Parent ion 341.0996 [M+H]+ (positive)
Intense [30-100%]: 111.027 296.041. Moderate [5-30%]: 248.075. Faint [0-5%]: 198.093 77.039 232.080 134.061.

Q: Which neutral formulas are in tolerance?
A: C7H13F5N6O4 (+1.4 ppm), C15H20N2O3S2 (+2.3 ppm), C13H25O4PS2 (-2.5 ppm), C11H16F3N4O3P (+3.3 ppm), C11H19F2N4O2PS (-3.3 ppm); 94 CHNOPSFCl formulas within 10 ppm
Q: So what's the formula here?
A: C15H20N2O3S2
Q: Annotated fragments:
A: 296.041 C13H14NO3S2+, 111.027 C6H7S+, 77.039 C6H5+
Q: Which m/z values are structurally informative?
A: 77.039 = phenyl
Q: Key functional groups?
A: methoxy, aniline nitrogen, sulfonamide, benzene ring, thiophene
Q: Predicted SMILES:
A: COc1cc(NCc2ccc(C)s2)ccc1S(=O)(=O)N(C)C
Q: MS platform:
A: Bruker timsTOF Pro 2
Q: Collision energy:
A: stepped 20/40/60 eV
Q: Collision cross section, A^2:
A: 181.1
